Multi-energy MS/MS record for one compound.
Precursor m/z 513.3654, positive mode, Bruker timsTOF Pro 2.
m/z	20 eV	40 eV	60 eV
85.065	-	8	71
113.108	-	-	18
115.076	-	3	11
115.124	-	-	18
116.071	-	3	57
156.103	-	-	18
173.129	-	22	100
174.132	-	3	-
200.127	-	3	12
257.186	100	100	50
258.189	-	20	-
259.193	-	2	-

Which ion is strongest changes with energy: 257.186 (C13H25N2O3+) at the low end, 173.129 (C8H17N2O2+) at the high end.
1. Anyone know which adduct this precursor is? [2M+H]+
2. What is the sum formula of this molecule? C13H24N2O3
3. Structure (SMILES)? CC1CN(C(=O)COCC2CCCO2)CC(C)N1
